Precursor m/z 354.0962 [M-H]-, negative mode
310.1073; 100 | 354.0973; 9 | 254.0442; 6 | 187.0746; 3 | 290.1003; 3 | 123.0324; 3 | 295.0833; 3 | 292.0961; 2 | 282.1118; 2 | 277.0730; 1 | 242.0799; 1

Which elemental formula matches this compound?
C17H16F3NO4
Determine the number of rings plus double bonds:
9
Anyone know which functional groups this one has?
carboxylic acid; amide; benzene ring; furan; trifluoromethyl
Assigned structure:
CC(C)(CNC(=O)c1cc(C(=O)O)co1)c1ccc(C(F)(F)F)cc1
Instrument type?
Bruker timsTOF Pro 2
Collision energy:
20 eV
Collision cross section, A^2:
195.2
